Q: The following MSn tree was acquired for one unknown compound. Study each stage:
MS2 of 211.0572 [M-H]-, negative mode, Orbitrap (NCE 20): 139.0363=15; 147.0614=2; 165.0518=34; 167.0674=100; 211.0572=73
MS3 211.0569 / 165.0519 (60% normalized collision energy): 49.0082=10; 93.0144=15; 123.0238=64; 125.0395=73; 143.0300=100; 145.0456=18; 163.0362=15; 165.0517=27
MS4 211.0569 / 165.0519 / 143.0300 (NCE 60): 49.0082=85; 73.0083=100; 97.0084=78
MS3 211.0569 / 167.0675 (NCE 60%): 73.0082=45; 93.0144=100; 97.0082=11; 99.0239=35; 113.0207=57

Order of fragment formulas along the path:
C11H9F2O2-, minus CH2O2 gives C10H7F2-, minus FH3 gives C10H4F-
C11H9F2O2-, minus CO2 gives C10H9F2-
{"formula": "C11H10F2O2", "smiles": "c1cc(F)c(F)cc1C1(C)CC1C(=O)O"}
